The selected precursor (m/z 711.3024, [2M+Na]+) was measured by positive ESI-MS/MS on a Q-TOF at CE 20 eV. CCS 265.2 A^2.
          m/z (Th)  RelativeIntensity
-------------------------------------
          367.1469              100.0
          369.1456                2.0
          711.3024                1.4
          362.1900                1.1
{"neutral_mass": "344.1558", "formula": "C19H24N2O2S"}
